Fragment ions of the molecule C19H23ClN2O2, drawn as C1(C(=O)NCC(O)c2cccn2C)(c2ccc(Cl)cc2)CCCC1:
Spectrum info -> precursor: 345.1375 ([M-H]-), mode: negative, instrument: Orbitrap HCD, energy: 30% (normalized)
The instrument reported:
**>30%** 41.9980 [CNO-] 165.0660 [C8H9N2O2-] 177.0467 [C11H10Cl-] 264.0786 [C14H15ClNO2-]
**5-30%** 84.0085 [C3H2NO2-] 126.9950 137.0713 [C7H9N2O-] 175.0308 179.0622 345.1366 [C19H22ClN2O2-]
